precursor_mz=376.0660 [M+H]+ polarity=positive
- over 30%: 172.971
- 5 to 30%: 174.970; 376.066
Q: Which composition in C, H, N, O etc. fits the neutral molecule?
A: C17H18BrN3O2
Q: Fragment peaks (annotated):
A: 172.971 C5H6BrN2+
Q: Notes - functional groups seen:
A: methoxy; urea; benzene ring; pyridine; aryl bromide
Q: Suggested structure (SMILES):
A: COc1cccc(C2(NC(=O)Nc3ccncc3Br)CCC2)c1
Q: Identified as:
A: 1-(3-bromopyridin-4-yl)-3-[1-(3-methoxyphenyl)cyclobutyl]urea
Q: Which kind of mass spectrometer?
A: Bruker timsTOF Pro 2
Q: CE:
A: 20 eV
Q: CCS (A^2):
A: 178.2
